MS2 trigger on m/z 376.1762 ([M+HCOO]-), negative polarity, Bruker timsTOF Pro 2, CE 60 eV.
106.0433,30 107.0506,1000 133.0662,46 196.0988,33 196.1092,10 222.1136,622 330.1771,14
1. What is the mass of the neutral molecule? 331.1784
2. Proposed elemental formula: C19H25NO4
3. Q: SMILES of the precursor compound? CC(Cc1cccc(O)c1)NC(=O)C12CCC(C(=O)O)(CC1)CC2
